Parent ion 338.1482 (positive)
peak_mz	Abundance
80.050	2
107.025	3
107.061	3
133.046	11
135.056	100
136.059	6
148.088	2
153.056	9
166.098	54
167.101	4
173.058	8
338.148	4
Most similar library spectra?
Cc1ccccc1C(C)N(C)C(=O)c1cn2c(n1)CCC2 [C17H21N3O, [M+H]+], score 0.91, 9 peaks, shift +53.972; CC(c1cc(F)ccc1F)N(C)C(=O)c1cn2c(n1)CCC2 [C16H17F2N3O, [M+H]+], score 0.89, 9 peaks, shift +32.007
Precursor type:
[M+H]+
Suggest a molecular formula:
C17H18F3N3O
Assign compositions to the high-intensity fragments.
173.058 C9H8F3+, 166.098 C8H12N3O+, 135.056 C7H7N2O+, 107.025 C5H3N2O+
Chemical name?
N-methyl-N-{1-[4-(trifluoromethyl)phenyl]ethyl}-5H,6H,7H-pyrrolo[1,2-a]imidazole-2-carboxamide
Best-matching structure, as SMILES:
CC(c1ccc(C(F)(F)F)cc1)N(C)C(=O)c1cn2c(n1)CCC2
Instrument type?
Bruker timsTOF Pro 2
Which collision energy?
20/40/60 eV combined
Collision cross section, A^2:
182.1
